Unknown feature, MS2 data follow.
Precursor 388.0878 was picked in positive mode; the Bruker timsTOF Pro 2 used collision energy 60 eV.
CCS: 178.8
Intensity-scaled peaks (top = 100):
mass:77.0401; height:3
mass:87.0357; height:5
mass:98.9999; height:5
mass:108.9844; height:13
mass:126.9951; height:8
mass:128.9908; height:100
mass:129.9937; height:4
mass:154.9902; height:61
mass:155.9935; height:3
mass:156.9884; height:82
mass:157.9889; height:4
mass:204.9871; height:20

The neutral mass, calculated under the [M+H]+ assumption, is 388.0878 - 1.0073 = 387.0805 Da.
Mass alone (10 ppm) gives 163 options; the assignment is C16H16ClF2N3O4, error +2.0 ppm, RDBE 9.
Observed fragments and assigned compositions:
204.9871 C8H4ClF2O2+, loss of C8H13N3O2
108.9844 C6H2Cl+, loss of C10H15F2N3O4
Q: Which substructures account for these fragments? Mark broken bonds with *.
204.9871 *C(=O)c1cc(Cl)ccc1OC(F)F
108.9844 *c1ccc(Cl)cc1*
ID: COC1CC(c2nc(C)no2)N(C(=O)c2cc(Cl)ccc2OC(F)F)C1  FORMULA: C16H16ClF2N3O4
